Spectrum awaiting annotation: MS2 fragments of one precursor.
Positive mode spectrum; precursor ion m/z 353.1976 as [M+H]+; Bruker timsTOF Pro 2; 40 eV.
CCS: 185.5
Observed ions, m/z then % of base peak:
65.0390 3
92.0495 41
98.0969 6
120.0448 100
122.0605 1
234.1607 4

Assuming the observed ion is [M+H]+, M is 353.1976 - 1.0073 = 352.1903 Da.
40 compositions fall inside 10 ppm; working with C20H24N4O2 (+1.1 ppm; RDBE 11).
Annotated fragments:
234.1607 C13H20N3O+, loss of C7H5NO
120.0448 C7H6NO+, loss of C13H19N3O
98.0969 C6H12N+, loss of C14H13N3O2
92.0495 C6H6N+, loss of C14H19N3O2
Output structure Cc1ccncc1C(=O)NCCC1CCN(C(=O)c2cnccc2C)C1, formula C20H24N4O2.
